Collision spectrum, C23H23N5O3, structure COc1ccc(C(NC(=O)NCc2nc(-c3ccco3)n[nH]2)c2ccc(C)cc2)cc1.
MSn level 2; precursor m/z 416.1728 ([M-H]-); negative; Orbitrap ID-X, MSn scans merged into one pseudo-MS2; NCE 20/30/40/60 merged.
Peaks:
- Abundant (over 30%): 163.062 [C7H7N4O-]
- Less abundant (5 to 30%): 41.014 [CHN2-] 79.019 135.068 [C6H7N4-] 147.044 [C7H5N3O-]
- Low abundance (up to 5%): 92.014 119.049 [C6H5N3-]
